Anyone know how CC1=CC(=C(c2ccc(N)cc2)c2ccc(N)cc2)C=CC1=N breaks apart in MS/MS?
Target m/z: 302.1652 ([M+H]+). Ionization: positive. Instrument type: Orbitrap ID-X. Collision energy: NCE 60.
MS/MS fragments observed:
[91.0541,11.8] [106.0650,13.1] [195.0918,70.9] [209.1076,100.0] [271.1235,8.4] [286.1349,9.5] [302.1657,19.6]
